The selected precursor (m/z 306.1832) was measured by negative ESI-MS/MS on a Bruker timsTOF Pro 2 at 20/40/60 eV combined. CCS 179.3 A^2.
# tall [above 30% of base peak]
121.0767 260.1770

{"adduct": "[M+HCOO]-", "formula": "C15H23N3O", "smiles": "Cc1ccc(NC(=O)NC(C)(C)C2CCC2)c(C)n1"}
